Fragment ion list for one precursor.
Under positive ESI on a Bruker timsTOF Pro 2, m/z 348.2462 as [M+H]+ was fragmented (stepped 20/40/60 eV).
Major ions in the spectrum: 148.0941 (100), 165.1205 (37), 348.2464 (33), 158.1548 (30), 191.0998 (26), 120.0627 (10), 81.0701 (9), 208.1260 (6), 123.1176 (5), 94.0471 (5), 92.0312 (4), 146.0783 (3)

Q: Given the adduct [M+H]+, what is the neutral mass? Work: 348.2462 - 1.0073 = 347.2389 Da.
Within 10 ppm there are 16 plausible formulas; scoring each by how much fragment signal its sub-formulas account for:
C12H29N9O3 -1.2 ppm, 19%
C17H31F2N3O2 +1.4 ppm, 97%
C20H30FN3O +4.7 ppm, 21%
C10H28F3N9O +5.9 ppm, 30%
C13H27F2N9 +9.1 ppm, 74%
Fragment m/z 158.1548 (C9H20NO+) is derivable from C17H31F2N3O2 only; C13H27F2N9 lacks the atoms for it.
Assigned: C17H31F2N3O2; ppm error +1.4; rings + double bonds 3.
The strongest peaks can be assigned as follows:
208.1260 C8H16F2N3O+, loss of C9H16O
191.0998 C8H13F2N2O+, loss of C9H19NO
165.1205 C7H15F2N2+, loss of C10H17NO2
158.1548 C9H20NO+, loss of C8H12F2N2O
148.0941 C7H12F2N+, loss of C10H20N2O2
120.0627 C5H8F2N+, loss of C12H24N2O2
81.0701 C6H9+, loss of C11H23F2N3O2
Cleavage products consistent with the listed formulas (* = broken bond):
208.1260 *NC(=O)NC1CCN(CC(F)F)CC1
191.0998 *C(=O)NC1CCN(CC(F)F)CC1
165.1205 *NC1CCN(CC(F)F)CC1
158.1548 *NC(C)(CO)C1CCCCC1
Which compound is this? 1-(2-cyclohexyl-1-hydroxypropan-2-yl)-3-[1-(2,2-difluoroethyl)piperidin-4-yl]urea, C17H31F2N3O2, SMILES CC(CO)(NC(=O)NC1CCN(CC(F)F)CC1)C1CCCCC1.
